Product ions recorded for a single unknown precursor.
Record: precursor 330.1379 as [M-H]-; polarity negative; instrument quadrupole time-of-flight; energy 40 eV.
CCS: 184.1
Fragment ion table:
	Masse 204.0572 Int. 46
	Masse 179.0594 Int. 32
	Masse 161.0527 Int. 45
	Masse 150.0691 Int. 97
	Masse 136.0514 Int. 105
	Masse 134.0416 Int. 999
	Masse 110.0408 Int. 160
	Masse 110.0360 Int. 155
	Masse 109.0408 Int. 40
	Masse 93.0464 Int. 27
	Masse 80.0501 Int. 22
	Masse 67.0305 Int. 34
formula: C16H18FN5O2
name: 3-[4-(3-fluorophenyl)-2-methylpiperazine-1-carbonyl]-1H-pyrazole-5-carboxamide
smiles: CC1CN(c2cccc(F)c2)CCN1C(=O)c1cc(C(N)=O)[nH]n1
